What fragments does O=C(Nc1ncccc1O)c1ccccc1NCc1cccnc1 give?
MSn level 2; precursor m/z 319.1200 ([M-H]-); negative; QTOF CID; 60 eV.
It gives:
strong (>30%): 109.0406
medium (5-30%): 135.0193 193.0773
weak (<5%): 193.0882
Ion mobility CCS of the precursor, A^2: 174.6
